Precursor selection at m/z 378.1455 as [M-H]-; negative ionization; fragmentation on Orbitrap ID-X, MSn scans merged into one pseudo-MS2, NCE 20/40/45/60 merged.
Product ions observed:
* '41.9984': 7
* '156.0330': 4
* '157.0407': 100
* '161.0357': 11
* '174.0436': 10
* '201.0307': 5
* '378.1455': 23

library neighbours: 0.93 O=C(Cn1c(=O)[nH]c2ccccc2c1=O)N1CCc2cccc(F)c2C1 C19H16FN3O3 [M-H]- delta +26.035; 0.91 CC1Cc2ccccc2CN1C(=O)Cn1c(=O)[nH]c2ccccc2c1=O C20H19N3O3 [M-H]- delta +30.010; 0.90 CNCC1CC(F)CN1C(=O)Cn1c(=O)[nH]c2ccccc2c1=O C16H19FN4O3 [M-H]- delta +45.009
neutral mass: 379.1532
formula: C21H21N3O4
diagnostic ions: 41.9984 = cyanate
smiles: COc1ccc(C2CCCN2C(=O)Cn2c(=O)[nH]c3ccccc3c2=O)cc1
